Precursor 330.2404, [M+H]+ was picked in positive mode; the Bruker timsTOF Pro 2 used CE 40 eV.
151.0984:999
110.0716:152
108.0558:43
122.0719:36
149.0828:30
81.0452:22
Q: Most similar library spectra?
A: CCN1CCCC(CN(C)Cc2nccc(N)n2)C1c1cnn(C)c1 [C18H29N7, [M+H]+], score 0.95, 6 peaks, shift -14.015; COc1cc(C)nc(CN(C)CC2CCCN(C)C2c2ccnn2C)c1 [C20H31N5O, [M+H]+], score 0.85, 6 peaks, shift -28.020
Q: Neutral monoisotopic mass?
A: 329.2328
Q: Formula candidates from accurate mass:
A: C19H30F3N (+0.3 ppm), C17H27N7 (+1.0 ppm), C16H31F4NO (-3.2 ppm), C16H32ClN5 (-4.6 ppm), C14H31N7S (-9.2 ppm); 11 CHNOPSFCl formulas within 10 ppm
Q: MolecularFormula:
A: C17H27N7
Q: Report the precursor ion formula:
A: C17H28N7+
Q: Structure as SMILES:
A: CN(Cc1nccc(N)n1)CC1CCCN(C)C1c1cnn(C)c1
